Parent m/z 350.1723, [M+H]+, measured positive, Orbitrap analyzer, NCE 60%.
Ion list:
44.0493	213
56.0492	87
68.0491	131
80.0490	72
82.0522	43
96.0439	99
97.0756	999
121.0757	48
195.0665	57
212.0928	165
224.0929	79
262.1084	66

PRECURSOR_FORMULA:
C18H20N7O+
What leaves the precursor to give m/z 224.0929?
C6H10N2O
Neutral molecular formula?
C18H19N7O
Putative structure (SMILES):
O=C1CC2(CN(c3ncnc4c3cnn4-c3ccccc3)C2)NCCN1
